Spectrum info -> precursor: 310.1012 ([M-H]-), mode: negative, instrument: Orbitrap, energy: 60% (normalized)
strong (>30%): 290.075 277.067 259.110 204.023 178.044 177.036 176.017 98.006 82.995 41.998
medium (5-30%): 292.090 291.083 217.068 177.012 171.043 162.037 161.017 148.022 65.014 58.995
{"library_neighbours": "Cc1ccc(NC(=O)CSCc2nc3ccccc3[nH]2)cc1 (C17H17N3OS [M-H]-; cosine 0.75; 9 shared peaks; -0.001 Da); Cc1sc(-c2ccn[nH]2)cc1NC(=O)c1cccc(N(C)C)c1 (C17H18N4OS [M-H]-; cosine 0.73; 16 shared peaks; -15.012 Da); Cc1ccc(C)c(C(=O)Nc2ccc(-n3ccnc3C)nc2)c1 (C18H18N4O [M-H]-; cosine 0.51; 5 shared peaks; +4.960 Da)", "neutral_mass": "311.1092", "candidate_formulas": "C15H19FNO3P (-0.6 ppm), C12H17F4N3S (+1.8 ppm), C17H17N3OS (-2.4 ppm), C11H16F3N3O4 (-2.6 ppm); 22 CHNOPSFCl formulas within 5 ppm", "formula": "C17H17N3OS", "fragments": "292.090 C17H14N3S-, 277.067 C16H11N3S-, 204.023 C9H6N3OS-, 178.044 C8H8N3S-, 177.012 C8H5N2OS-, 161.017 C8H5N2S-, 148.022 C8H6NS-, 41.998 CNO-", "neutral_losses": "H2O (water) to 292.090", "diagnostic_ions": "41.998 = cyanate", "groups": "amide, benzene ring, thiophene, pyrazole", "name": "4-ETHYL-N-[2-METHYL-5-(1H-PYRAZOL-5-YL)THIOPHEN-3-YL]BENZAMIDE", "smiles": "CCc1ccc(C(=O)Nc2cc(-c3ccn[nH]3)sc2C)cc1"}
